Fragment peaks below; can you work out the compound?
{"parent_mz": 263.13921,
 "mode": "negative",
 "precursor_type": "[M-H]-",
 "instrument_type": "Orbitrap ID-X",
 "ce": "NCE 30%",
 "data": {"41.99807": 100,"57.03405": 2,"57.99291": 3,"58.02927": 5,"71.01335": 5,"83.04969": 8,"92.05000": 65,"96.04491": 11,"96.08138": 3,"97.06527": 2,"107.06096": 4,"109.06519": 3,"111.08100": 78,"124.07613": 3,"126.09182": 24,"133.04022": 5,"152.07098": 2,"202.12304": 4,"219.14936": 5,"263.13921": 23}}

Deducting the [M-H]- adduct from the precursor gives 263.13921 + 1.0073 = 264.1465 Da.
5 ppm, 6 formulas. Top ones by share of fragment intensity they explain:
C9H21ClN6O -0.2 ppm, 72%
C8H21N6O2P +0.5 ppm, 96%
C7H17FN8O2 +2.4 ppm, 96%
C14H20N2O3 -3.4 ppm, 100%
Most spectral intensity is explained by C14H20N2O3; it sits at -3.4 ppm with RDBE 6.
So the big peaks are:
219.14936 C13H19N2O-, loss of CO2
126.09182 C7H12NO-, loss of C7H7NO2
111.08100 C7H11O-, loss of C7H8N2O2
96.04491 C5H6NO-, loss of C9H13NO2
92.05000 C6H6N-, loss of C8H13NO3
83.04969 C5H7O-, loss of C9H12N2O2
71.01335 C3H3O2-, loss of C11H16N2O
58.02927 C2H4NO-, loss of C12H15NO2
41.99807 CNO-, loss of C13H19NO2; cyanate
What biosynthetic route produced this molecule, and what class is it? Amino acids and Peptides / Small peptides / Dipeptides
Record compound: Vorinostat [C14H20N2O3] O=C(CCCCCCC(=O)Nc1ccccc1)NO
